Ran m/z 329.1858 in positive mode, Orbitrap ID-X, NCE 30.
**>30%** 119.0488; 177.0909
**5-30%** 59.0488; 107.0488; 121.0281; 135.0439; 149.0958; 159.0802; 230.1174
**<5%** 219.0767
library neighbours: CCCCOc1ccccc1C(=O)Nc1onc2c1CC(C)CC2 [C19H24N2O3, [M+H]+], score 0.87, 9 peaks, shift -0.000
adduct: [M+H]+
candidate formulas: C19H24N2O3 (-0.5 ppm), C9H22F2N8O3 (+0.7 ppm), C10H26FN6O3P (-0.9 ppm), C12H24N8OS (-2.6 ppm); 18 CHNOPSFCl formulas within 5 ppm
formula: C19H24N2O3
fragments: 219.0767 C11H11N2O3+, 107.0488 C7H7O+
rdbe: 9
smiles: c1cccc2c(C(=O)OC)cn(CC(=O)NC3CCCCCC3)c12
